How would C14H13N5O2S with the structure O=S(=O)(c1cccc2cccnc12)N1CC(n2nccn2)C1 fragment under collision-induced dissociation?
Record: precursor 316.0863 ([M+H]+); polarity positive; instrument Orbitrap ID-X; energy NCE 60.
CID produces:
128.049 : 1000 (C9H6N+), 129.045 : 29, 129.057 : 42 (C9H7N+), 146.060 : 324, 156.055 : 22, 192.011 : 53 (C9H6NO2S+)
